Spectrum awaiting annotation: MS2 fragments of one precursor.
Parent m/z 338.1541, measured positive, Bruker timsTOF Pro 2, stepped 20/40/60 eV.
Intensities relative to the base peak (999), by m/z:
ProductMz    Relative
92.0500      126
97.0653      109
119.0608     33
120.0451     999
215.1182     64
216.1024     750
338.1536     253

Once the [M+H]+ adduct is accounted for, M = 338.1541 - 1.0073 = 337.1468 Da.
Q: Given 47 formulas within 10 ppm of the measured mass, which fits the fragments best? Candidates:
C16H21ClFN5 -0.4 ppm, 100%
C14H17F2N7O +1.7 ppm, 100%
C11H18F3N7O2 -1.7 ppm, 100%
C16H23N3O3S +2.4 ppm, 100%
Coverage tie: C16H23N3O3S and C16H21ClFN5. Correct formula C16H23N3O3S, mass error +2.4 ppm, RDBE 7.
Product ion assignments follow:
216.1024 C13H14NO2+, loss of C3H10N2OS
120.0451 C7H6NO+, loss of C9H18N2O2S
97.0653 C6H9O+, loss of C10H15N3O2S
92.0500 C6H6N+, loss of C10H18N2O3S
Formula C16H23N3O3S - structure CN(C)S(C)(=O)=NC(=O)c1ccc(NC(=O)C2CC2(C)C)cc1.
